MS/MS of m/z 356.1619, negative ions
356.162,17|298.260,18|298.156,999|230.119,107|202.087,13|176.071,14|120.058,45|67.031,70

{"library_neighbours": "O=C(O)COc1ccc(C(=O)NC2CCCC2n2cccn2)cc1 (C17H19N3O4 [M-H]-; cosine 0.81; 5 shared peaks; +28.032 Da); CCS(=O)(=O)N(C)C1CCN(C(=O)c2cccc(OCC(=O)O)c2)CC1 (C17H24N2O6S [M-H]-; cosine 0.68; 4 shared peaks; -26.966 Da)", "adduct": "[M-H]-", "candidate_formulas": "C19H23N3O4 (+0.9 ppm), C16H30ClF2NOS (-3.6 ppm), C13H32N3O2PS2 (+5.1 ppm), C12H28FN5O2S2 (+6.5 ppm), C15H29ClFNO5 (-7.4 ppm); 55 CHNOPSFCl formulas within 10 ppm", "formula": "C19H23N3O4", "fragments": "298.156 C17H20N3O2-; 230.119 C14H16NO2-; 120.058 C6H6N3-; 67.031 C3H3N2-", "smiles": "c1c(C(=O)N2CCCC(n3cccn3)C2)cc(C)c(OCC(=O)O)c1C", "name": "2-{2,6-dimethyl-4-[3-(1H-pyrazol-1-yl)piperidine-1-carbonyl]phenoxy}acetic acid", "instrument": "Bruker timsTOF Pro 2", "collision_energy": "20/40/60 eV combined", "ccs": "182.6"}
